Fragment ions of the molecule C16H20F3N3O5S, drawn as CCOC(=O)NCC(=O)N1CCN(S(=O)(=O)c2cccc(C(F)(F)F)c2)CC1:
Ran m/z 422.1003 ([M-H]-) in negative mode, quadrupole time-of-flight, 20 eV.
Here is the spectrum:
strong (>30%): 376.0570
medium (5-30%): 377.0674 293.0536 145.0271 293.0595 422.0944 348.0627
